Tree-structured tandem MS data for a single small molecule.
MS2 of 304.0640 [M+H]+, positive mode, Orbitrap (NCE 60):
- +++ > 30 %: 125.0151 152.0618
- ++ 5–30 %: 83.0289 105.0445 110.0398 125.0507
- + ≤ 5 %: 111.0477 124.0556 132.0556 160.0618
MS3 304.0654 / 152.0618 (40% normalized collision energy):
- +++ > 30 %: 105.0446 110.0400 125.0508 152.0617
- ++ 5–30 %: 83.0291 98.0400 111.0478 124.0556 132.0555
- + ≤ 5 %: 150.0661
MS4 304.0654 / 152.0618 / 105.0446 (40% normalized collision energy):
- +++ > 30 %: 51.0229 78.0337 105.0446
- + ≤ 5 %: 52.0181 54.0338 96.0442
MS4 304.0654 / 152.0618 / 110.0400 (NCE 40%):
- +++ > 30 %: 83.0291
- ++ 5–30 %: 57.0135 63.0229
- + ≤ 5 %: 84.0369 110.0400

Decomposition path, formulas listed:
C15H12ClFN3O+, minus C8H5ClO gives C7H7FN3+, minus CH2FN gives C6H5N2+
C15H12ClFN3O+, minus C8H5ClO gives C7H7FN3+, minus CH2N2 gives C6H5FN+
Based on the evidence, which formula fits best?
C15H11ClFN3O
Please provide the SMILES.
O=C(Cc1cccc(Cl)c1)Nc1n[nH]c2cccc(F)c12
Give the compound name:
EDJ-MED-c8e7a002-13
